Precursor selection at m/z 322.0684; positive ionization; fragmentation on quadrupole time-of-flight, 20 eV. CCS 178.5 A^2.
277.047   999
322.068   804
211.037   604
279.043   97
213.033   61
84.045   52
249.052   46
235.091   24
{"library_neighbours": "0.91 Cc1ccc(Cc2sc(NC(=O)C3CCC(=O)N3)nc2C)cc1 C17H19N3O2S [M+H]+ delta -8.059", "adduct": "[M+H]+", "candidate_formulas": "C8H12ClF4N5O2 (-1.4 ppm), C14H15N3O2S2 (+1.7 ppm), C11H16FN3O3S2 (-1.8 ppm), C13H20ClNO2S2 (-4.0 ppm); 73 CHNOPSFCl formulas within 10 ppm", "formula": "C14H15N3O2S2", "precursor_ion": "C14H16N3O2S2+", "fragments": "277.047 C13H13N2OS2+; 249.052 C12H13N2S2+; 211.037 C9H11N2S2+; 84.045 C4H6NO+", "name": "N-[5-methyl-4-(5-methylthiophen-2-yl)-1,3-thiazol-2-yl]-5-oxopyrrolidine-2-carboxamide", "smiles": "Cc1ccc(-c2nc(NC(=O)C3CCC(=O)N3)sc2C)s1"}
